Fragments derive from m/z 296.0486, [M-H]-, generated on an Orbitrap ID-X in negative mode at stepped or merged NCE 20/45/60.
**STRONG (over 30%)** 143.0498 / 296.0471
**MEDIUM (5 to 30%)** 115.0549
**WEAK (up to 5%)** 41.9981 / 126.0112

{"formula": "C17H12ClNO2", "class": "Benzenoids > Naphthalenes > Naphthalenecarboxylic acids and derivatives", "smiles": "c1cc(Cl)ccc1NC(=O)c1cc2ccccc2cc1O"}
